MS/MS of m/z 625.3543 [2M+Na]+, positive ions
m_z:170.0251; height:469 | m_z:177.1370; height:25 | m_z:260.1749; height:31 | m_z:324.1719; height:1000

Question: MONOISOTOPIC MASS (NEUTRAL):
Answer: 301.1824
Question: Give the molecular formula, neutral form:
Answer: C14H27N3O2S
Question: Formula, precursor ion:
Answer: C28H54N6NaO4S2+
Question: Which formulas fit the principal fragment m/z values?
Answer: 324.1719 C14H27N3NaO2S+, 170.0251 C5H9NNaO2S+
Question: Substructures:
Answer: tertiary amine, urea, pyrrolidine
Question: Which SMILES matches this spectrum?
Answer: CC(CS(C)=O)NC(=O)N1CCC(CN2CCCC2)C1
Question: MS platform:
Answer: Bruker timsTOF Pro 2
Question: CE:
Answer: 40 eV
Question: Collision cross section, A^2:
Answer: 256.8
